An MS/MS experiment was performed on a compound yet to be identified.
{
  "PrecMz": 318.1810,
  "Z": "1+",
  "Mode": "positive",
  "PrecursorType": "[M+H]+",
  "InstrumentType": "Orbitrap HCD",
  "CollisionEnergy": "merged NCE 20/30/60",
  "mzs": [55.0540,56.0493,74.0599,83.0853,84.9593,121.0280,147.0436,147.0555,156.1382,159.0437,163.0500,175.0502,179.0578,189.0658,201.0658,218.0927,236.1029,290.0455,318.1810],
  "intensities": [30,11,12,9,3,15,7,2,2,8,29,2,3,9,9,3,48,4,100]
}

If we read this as [M+H]+, the neutral should be 318.1810 - 1.0073 = 317.1737 Da.
Tolerance 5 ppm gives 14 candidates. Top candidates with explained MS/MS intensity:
C15H25F2N3S 0.0 ppm, 49%
C17H23N3O3 -0.7 ppm, 97%
C8H25FN7O3P -1.0 ppm, 67%
Second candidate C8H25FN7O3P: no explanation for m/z 156.1382. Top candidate C17H23N3O3: C9H18NO+.
Highest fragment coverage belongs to C17H23N3O3, which deviates by -0.7 ppm and has RDBE 8.
Fragment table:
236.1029 C11H14N3O3+, loss of C6H10
163.0500 C8H7N2O2+, loss of C9H17NO
74.0599 C3H8NO+, loss of C14H16N2O2
56.0493 C3H6N+, loss of C14H18N2O3
55.0540 C4H7+, loss of C13H17N3O3
Give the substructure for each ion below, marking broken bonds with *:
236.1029 *NCC(O)COc1ccc(-c2nnco2)cc1
163.0500 *Oc1ccc(-c2nnco2)cc1
74.0599 *CC(O)CN*
Identification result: 1-(cyclohexylamino)-3-[4-(1,3,4-oxadiazol-2-yl)phenoxy]propan-2-ol (C17H23N3O3) with SMILES OC(CNC1CCCCC1)COc1ccc(-c2nnco2)cc1.
